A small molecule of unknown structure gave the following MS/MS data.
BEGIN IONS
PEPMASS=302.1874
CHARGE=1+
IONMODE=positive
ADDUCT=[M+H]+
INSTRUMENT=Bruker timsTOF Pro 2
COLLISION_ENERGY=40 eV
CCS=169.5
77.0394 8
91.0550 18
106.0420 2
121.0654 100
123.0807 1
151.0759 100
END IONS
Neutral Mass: 301.1790
Precursor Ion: C17H24N3O2+
Fragments: 151.0759 C9H11O2+, 121.0654 C8H9O+, 91.0550 C7H7+
Diagnostic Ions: 121.0654 = methoxybenzyl; 91.0550 = benzyl/tropylium; 77.0394 = phenyl
Formula: C17H23N3O2
Rdbe: 8
Groups: methoxy; tertiary amine; benzene ring; pyrrolidine; pyrazole
Smiles: COc1ccc(CN2CCCC2c2cnn(C)c2)c(OC)c1
